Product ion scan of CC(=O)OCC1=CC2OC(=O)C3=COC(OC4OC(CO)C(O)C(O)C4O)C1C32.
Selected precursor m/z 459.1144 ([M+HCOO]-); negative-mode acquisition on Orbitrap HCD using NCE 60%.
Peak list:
<44.9978, 67> [CHO2-]  <59.0135, 25> [C2H3O2-]  <71.0135, 3> [C3H3O2-]  <91.0550, 5> [C7H7-]  <119.0500, 30> [C8H7O-]
<147.0449, 100> [C9H7O2-]
